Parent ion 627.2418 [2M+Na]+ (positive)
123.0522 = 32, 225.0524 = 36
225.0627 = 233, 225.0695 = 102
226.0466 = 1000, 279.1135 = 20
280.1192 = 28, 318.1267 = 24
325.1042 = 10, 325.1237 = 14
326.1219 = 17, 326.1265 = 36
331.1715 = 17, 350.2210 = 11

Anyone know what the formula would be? C16H18N2O4. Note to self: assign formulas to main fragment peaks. 225.0627 C11H10N2NaO2+. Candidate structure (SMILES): CCC(C)(NC(=O)c1nc(-c2ccccc2)oc1C)C(=O)O. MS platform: Bruker timsTOF Pro 2. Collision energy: 60 eV. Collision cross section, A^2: 252.5.
